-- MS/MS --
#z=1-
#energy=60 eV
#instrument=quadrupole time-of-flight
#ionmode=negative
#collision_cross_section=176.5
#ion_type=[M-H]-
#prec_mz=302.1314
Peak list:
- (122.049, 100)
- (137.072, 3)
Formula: C16H18FN3O2
Which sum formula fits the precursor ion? C16H17FN3O2-
Annotate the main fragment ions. 137.072 C7H9N2O-, 122.049 C6H6N2O-
Which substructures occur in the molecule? urea; benzene ring; pyridine; aryl fluoride
Top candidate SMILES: C(=O)(NCCc1ccccc1F)Nc1cn(C)c(=O)cc1C
